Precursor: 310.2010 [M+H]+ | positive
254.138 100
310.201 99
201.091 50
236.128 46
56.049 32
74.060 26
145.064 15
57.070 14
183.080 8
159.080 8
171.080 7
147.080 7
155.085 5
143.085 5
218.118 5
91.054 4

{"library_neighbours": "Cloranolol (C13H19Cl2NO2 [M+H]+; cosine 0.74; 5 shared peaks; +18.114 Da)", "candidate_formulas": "C15H29F2NOS (-0.2 ppm), C17H27NO4 (-0.9 ppm), C11H28N5O3P (+2.4 ppm), C10H24FN7O3 (+4.1 ppm), C14H28FNO5 (-4.6 ppm); 8 CHNOPSFCl formulas within 5 ppm", "formula": "C17H27NO4", "fragments": "254.138 C13H20NO4+; 236.128 C13H18NO3+; 201.091 C13H13O2+; 74.060 C3H8NO+; 56.049 C3H6N+", "diagnostic_ions": "57.070 = butyl cation", "class": "Tetralins", "name": "nadolol", "smiles": "CC(C)(C)NCC(O)COc1cccc2c1CC(O)C(O)C2", "instrument": "Orbitrap ID-X", "collision_energy": "stepped or merged NCE 20/30/60"}
